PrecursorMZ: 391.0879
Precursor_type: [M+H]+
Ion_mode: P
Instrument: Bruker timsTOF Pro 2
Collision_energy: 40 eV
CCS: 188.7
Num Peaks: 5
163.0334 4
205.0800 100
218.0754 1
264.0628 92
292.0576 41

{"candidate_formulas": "C15H17F3N4OS2 (+2.7 ppm), C13H23FO8S2 (-3.1 ppm), C15H12F2N8OS (-4.3 ppm); 197 CHNOPSFCl formulas within 10 ppm", "formula": "C15H17F3N4OS2", "smiles": "FC(F)(F)CNC(=O)CSc1nc(N)c2c3c(sc2n1)CC(C)CC3"}
